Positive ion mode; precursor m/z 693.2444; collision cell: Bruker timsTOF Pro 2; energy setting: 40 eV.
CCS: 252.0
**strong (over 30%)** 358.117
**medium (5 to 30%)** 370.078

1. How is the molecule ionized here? [2M+Na]+
2. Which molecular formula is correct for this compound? C19H17N3O3
3. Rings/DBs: 13
